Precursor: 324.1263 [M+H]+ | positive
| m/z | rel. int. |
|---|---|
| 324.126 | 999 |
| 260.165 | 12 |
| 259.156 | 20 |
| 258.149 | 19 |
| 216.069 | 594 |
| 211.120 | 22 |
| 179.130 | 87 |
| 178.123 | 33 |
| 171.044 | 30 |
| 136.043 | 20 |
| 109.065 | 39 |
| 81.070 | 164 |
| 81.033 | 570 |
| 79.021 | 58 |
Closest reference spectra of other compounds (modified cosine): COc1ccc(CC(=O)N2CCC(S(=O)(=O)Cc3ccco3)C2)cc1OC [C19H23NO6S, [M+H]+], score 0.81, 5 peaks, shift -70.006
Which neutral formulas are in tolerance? C19H18ClN3 (+0.3 ppm), C16H21NO4S (-0.3 ppm), C8H21Cl2F2N7 (-4.1 ppm); 23 CHNOPSFCl formulas within 5 ppm
Candidate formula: C16H21NO4S
Rings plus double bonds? 7
Which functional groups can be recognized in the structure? amide, sulfone, pyrrolidine, furan
Identify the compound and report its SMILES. O=C(C1CC=CCC1)N1CCC(S(=O)(=O)Cc2ccco2)C1
Which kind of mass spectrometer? Orbitrap ID-X
Which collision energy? 20% (normalized)
